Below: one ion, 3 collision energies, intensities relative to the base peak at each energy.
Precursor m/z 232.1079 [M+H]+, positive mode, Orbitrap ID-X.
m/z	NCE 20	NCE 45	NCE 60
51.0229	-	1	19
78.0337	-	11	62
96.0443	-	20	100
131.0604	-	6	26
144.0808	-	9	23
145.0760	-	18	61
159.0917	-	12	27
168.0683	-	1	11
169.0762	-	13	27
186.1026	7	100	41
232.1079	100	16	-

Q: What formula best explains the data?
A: C12H13N3O2
Q: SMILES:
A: Cc1nn(-c2ccccn2)c(C)c1CC(=O)O
